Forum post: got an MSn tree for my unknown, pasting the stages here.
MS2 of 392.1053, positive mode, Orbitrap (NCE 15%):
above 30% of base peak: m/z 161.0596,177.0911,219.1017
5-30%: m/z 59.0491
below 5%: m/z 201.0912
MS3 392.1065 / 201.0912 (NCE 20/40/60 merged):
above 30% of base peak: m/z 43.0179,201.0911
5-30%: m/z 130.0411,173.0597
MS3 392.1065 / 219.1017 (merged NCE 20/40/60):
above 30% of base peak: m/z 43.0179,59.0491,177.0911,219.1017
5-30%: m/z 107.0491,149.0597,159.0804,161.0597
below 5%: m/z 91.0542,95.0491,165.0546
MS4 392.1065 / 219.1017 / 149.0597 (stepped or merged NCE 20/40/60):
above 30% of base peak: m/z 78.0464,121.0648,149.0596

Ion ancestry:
C20H20ClFNO4+, minus C7H7ClFNO2 gives C13H13O2+
C20H20ClFNO4+, minus C7H5ClFNO gives C13H15O3+, minus C4H6O gives C9H9O2+
Adduct: [M+H]+
Formula: C20H19ClFNO4
Smiles: CC(=O)c1ccc2c(c1)C(NC(=O)c1ccc(F)c(Cl)c1)C(O)C(C)(C)O2
Name: Tonabersat
